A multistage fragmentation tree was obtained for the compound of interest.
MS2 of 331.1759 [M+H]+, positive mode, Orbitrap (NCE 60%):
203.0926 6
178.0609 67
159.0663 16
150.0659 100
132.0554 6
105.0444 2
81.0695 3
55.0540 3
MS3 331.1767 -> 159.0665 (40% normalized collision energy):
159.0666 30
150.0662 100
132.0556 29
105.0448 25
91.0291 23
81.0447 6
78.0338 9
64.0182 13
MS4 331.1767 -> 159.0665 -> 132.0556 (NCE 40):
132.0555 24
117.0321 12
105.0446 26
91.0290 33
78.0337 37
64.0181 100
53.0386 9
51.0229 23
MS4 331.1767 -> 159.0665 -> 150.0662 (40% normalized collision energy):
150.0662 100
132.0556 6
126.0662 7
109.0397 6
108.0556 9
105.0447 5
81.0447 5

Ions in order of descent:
C17H23N4O3+ -(C9H16O3)-> C8H7N4+ -(CHN)-> C7H6N3+
1. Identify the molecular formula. C17H22N4O3
2. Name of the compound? 11-{3-methyl-3H-imidazo[4,5-b]pyridine-7-carbonyl}-3,8-dioxa-11-azaspiro[5.6]dodecane
3. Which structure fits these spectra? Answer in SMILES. n1ccc(C(=O)N2CCOCC3(CCOCC3)C2)c2ncn(C)c12
